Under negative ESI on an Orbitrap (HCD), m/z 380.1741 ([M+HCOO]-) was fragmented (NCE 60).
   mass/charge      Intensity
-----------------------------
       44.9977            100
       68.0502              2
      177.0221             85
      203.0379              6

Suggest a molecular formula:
C18H26ClN3O
Determine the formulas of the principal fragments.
203.0379 C11H8ClN2-; 177.0221 C9H6ClN2-
What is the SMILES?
CCN(CCO)CCCC(C)Nc1ccnc2cc(Cl)ccc12
Compound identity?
Hydroxychloroquine
